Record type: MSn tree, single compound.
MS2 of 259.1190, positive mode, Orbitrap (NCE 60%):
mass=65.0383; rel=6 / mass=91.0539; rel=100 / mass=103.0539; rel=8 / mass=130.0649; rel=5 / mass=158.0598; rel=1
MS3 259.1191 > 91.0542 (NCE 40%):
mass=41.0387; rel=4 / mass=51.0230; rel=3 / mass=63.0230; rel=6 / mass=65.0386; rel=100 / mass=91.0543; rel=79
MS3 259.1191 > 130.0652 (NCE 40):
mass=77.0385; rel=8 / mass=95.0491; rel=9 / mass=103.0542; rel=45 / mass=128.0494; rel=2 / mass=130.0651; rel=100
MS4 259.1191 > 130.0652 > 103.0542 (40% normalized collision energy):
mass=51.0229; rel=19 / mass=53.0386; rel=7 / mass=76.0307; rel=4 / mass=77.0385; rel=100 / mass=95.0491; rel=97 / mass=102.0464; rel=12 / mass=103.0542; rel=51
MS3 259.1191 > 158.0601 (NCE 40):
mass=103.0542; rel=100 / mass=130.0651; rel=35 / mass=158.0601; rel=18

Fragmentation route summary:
C13H15N4O2+ -(C6H8N4O2)-> C7H7+
adduct: [M+H]+
formula: C13H14N4O2
smiles: O=C(c1cn(Cc2ccccc2)nn1)N1CC(O)C1
